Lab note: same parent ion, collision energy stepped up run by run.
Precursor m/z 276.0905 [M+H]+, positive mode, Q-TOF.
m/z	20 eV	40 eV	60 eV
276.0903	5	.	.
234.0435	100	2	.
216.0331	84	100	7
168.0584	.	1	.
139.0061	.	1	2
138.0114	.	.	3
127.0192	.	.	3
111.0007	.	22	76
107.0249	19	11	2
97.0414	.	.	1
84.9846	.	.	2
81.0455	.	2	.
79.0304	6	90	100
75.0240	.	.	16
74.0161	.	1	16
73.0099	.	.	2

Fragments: 234.0435 C11H9ClN3O+, 216.0331 C11H7ClN3+, 111.0007 C6H4Cl+, 75.0240 C6H3+, 74.0161 C6H2+
Formula: C14H14ClN3O
Smiles: CC(C)N(C(=O)c1cnccn1)c1ccc(Cl)cc1
